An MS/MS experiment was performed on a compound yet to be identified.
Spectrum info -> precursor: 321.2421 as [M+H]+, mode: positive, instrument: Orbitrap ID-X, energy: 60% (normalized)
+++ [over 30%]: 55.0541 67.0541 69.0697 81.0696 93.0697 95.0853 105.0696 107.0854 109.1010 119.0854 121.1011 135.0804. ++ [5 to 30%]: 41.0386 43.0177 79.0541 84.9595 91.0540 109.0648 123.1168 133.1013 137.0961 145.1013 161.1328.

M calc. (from [M+H]+): 321.2421 - 1.0073 = 320.2348 Da
Accurate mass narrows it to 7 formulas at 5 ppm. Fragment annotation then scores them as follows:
C20H32O3 -1.0 ppm, 98%
C14H33N4O2P +2.2 ppm, 55%
C13H32N6OS -3.1 ppm, 55%
C13H29FN6O2 +3.8 ppm, 55%
C20H32O3 (-1.0 ppm, RDBE 5) gives the best fit to the product ions.
Major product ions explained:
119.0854 C9H11+, loss of C11H22O3
109.1010 C8H13+, loss of C12H20O3
107.0854 C8H11+, loss of C12H22O3
95.0853 C7H11+, loss of C13H22O3
93.0697 C7H9+, loss of C13H24O3
81.0696 C6H9+, loss of C14H24O3
69.0697 C5H9+, loss of C15H24O3; prenyl cation
67.0541 C5H7+, loss of C15H26O3
55.0541 C4H7+, loss of C16H26O3
Verdict: CC1=C(CCC(C)CC(=O)O)C2(C)CCCC(C)(C)C2CC1=O (formula C20H32O3).
Likely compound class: Diterpenoids
